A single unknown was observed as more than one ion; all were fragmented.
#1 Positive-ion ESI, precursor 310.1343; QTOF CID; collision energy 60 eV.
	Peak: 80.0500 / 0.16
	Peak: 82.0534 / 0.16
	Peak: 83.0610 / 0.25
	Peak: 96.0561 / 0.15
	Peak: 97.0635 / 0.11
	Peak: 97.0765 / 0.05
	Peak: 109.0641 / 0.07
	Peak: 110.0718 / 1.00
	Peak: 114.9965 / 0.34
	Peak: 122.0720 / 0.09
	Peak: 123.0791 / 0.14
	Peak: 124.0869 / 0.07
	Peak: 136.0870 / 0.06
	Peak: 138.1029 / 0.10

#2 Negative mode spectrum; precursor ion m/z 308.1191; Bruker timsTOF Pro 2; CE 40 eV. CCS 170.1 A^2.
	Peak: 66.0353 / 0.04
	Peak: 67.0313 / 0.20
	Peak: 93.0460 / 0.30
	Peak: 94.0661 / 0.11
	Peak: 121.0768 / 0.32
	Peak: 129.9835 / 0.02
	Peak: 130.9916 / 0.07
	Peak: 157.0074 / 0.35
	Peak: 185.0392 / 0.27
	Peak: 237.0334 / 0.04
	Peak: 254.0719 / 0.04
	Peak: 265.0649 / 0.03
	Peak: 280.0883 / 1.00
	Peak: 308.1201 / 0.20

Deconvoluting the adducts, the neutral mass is 309.1270 from 310.1343 as [M+H]+, 309.1264 from 308.1191 as [M-H]-.
Q: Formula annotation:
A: C13H19N5O2S
Q: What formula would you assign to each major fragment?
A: from the [M-H]- precursor, 280.0883 C11H14N5O2S-, 185.0392 C7H9N2O2S-, 157.0074 C5H5N2O2S-, 121.0768 C7H9N2-, 93.0460 C5H5N2-
Q: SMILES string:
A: CC(C)c1n[nH]cc1NS(=O)(=O)c1ccnn1C1CCC1
Q: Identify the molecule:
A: 1-cyclobutyl-N-[3-(propan-2-yl)-1H-pyrazol-4-yl]-1H-pyrazole-5-sulfonamide
